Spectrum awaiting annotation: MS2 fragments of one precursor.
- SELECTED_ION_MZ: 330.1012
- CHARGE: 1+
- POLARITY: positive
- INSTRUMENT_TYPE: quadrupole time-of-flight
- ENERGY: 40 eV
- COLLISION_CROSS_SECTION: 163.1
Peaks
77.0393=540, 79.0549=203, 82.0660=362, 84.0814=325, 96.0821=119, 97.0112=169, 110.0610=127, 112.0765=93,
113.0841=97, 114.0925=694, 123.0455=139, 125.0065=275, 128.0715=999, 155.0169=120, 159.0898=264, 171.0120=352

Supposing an [M+H]+ ion, M works out to 330.1012 - 1.0073 = 329.0939 Da.
How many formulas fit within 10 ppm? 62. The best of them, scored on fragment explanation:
C12H13F2N5O4 +1.1 ppm, 91%
C14H19NO6S +1.9 ppm, 100%
C15H12FN5O3 +4.6 ppm, 91%
C12H16FN5O3S -5.7 ppm, 100%
Coverage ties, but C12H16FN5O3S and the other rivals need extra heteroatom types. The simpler C14H19NO6S is right (+1.9 ppm; RDBE 6).
Fragment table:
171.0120 C7H7O3S+, loss of C7H13NO3
128.0715 C6H10NO2+, loss of C8H10O4S
125.0065 C6H5OS+, loss of C8H15NO5
114.0925 C6H12NO+, loss of C8H8O5S
84.0814 C5H10N+, loss of C9H10O6S
82.0660 C5H8N+, loss of C9H12O6S
77.0393 C6H5+, loss of C8H15NO6S; phenyl
What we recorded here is 4-(2-methoxybenzenesulfonyl)-6,6-dimethylmorpholine-3-carboxylic acid, with formula C14H19NO6S and SMILES N1(S(=O)(=O)c2ccccc2OC)CC(C)(C)OCC1C(=O)O.
